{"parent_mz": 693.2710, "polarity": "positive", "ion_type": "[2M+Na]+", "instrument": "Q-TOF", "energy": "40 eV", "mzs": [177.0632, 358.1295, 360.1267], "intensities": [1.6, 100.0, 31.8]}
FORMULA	C17H22ClN3O2
PRECURSOR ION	C34H44Cl2N6NaO4+
SMILES	O=C1CCCN1CCNC(=O)N1CCCC1c1cccc(Cl)c1
